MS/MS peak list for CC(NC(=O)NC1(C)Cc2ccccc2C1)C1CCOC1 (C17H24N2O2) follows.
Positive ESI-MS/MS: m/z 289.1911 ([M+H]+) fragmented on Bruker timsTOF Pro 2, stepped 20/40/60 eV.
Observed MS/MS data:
Mass  rel. int.  Ion
69.0701  4  C5H9+
79.0543  3  C6H7+
81.0701  11  C6H9+
91.0549  19  C7H7+
99.0810  22  C6H11O+
115.0549  3  C9H7+
116.0630  6  C9H8+
116.1076  100  C6H14NO+
129.0702  4  C10H9+
131.0862  28  C10H11+
148.1122  2  C10H14N+
159.1128  6  C7H15N2O2+
289.1911  34  C17H25N2O2+
